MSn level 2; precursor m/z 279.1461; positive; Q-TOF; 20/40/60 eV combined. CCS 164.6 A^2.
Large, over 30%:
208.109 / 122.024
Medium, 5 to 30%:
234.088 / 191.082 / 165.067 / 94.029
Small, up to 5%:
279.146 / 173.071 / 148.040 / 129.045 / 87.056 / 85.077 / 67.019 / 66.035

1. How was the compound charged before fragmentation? [M+H]+
2. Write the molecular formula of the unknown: C13H18N4O3
3. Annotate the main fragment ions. 234.088 C11H12N3O3+, 208.109 C10H14N3O2+, 165.067 C8H9N2O2+, 122.024 C6H4NO2+, 94.029 C5H4NO+
4. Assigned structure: c1c(C(=O)N2CCN(C(=O)NCC)CC2)cc[nH]c1=O
